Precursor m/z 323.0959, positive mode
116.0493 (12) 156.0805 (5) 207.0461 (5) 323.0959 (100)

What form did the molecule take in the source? [M+H]+. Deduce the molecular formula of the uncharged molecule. C17H14N4OS. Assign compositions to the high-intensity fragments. 207.0461 C9H9N3OS+, 116.0493 C8H6N+. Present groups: nitrile; benzene ring; thiophene. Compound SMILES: c1ccsc1-c1nn(Cc2ccccc2C#N)c(=O)n1C1CC1. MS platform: Orbitrap ID-X. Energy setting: NCE 20.
